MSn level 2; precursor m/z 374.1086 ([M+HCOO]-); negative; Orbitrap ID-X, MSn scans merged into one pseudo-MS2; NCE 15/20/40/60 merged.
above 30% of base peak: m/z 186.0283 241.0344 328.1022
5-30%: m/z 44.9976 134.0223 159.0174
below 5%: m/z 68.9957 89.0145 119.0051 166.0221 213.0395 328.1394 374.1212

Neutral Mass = 329.1100
Formula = C13H14F3N5O2
Fragments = 328.1022 C13H13F3N5O2-, 241.0344 C9H4F3N4O-, 186.0283 C7H3F3N3-
Rdbe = 8
Groups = urea, pyridine, morpholine, trifluoromethyl
Smiles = O=C(NCc1nnc2cc(C(F)(F)F)ccn12)N1CCOCC1
